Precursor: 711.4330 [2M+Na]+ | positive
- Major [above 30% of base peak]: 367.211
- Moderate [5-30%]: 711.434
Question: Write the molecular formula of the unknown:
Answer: C19H28N4O2
Question: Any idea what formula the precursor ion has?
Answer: C38H56N8NaO4+
Question: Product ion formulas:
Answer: 367.211 C19H28N4NaO2+
Question: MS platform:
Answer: Bruker timsTOF Pro 2
Question: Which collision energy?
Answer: stepped 20/40/60 eV
Question: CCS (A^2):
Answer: 259.4
